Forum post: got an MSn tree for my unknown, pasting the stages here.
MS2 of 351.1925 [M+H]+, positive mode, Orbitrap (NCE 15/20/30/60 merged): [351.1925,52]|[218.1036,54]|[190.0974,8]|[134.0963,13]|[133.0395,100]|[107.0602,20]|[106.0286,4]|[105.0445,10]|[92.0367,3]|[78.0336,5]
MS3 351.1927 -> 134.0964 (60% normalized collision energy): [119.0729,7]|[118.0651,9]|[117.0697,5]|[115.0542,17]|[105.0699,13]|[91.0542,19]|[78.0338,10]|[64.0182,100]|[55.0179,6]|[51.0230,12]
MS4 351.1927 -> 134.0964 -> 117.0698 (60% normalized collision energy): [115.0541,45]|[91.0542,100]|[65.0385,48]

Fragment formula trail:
C19H23N6O+ -(C10H11N5O)-> C9H12N+ -(H3N)-> C9H9+
Which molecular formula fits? C19H22N6O. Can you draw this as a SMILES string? c12cc(C(=O)NCC(C)N3CCc4ccccc4C3)cnc1n(C)nn2.
